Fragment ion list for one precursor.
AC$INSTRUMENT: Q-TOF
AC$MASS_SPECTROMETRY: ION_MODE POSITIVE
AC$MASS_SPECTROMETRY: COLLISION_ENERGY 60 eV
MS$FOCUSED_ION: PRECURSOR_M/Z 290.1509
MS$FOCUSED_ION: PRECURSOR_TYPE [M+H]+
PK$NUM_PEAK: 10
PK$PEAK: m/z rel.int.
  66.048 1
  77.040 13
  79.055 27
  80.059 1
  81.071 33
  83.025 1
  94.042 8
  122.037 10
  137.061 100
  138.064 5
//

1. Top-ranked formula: C15H19N3O3
2. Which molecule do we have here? 5-[1-(5-ethyl-4-methylfuran-2-carbonyl)pyrrolidin-3-yl]-3-methyl-1,2,4-oxadiazole
3. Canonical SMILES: c1(C2CCN(C(=O)c3cc(C)c(CC)o3)C2)nc(C)no1
